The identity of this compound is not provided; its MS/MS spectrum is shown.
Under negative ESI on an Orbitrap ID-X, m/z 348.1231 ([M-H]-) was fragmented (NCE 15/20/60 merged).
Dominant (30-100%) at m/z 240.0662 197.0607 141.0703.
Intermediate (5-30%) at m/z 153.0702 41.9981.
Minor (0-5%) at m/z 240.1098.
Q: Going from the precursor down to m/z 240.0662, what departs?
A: C7H8O
Q: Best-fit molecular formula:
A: C21H19NO4
Q: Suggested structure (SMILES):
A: c1cccc(COC(=O)NC(Cc2ccc3ccccc3c2)C(=O)O)c1
